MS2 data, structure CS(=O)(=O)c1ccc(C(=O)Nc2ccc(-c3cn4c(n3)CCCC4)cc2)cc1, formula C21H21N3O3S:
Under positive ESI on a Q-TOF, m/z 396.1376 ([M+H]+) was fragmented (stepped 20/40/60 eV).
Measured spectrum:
No., m/z, intensidad %
1, 77.0390, 3
2, 105.0340, 21
3, 212.1188, 12
4, 214.1147, 3
5, 276.1138, 3
6, 316.1451, 9
7, 317.1529, 38
8, 396.1388, 100
Collision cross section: 197.9
